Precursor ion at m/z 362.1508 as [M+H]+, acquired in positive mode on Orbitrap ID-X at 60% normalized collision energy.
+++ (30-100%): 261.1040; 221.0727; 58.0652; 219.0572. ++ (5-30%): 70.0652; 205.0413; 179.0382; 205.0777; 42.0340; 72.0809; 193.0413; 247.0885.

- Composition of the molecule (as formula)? C18H20FN3O4
- Molecular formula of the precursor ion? C18H21FN3O4+
- Assign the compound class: Organoheterocyclic compounds > Quinolines and derivatives > Quinoline carboxylic acids
- Translate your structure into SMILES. CC1COc2c(N3CCN(C)CC3)c(F)cc3c(=O)c(C(=O)O)cn1c23
- Compound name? Levofloxacin
- Has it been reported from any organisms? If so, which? Streptomyces hygroscopicus
